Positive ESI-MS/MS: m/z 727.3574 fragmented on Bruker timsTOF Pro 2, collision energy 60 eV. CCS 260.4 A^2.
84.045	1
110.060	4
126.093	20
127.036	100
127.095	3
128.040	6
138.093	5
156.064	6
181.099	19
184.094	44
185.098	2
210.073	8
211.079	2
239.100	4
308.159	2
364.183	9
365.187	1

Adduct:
[2M+H]+
Empirical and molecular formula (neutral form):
C19H23F2N3O2
Peak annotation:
210.073 C11H10F2NO+, 126.093 C7H12NO+, 110.060 C6H8NO+
Annotated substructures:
urea; benzene ring; aryl fluoride
Output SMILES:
CCc1noc(CC)c1CNC(=O)N(Cc1c(F)cccc1F)C1CC1
State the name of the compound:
1-cyclopropyl-3-[(3,5-diethyl-1,2-oxazol-4-yl)methyl]-1-[(2,6-difluorophenyl)methyl]urea
